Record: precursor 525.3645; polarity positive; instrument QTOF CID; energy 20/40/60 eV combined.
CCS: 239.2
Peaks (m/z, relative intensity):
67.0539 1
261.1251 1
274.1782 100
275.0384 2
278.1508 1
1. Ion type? [2M+Na]+
2. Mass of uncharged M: 251.1885
3. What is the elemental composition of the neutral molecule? C15H25NO2
4. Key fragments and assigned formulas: 274.1782 C15H25NNaO2+
5. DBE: 4
6. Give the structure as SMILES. C1CC=C(CC(=O)NCC2CCCC(O)C2)CC1
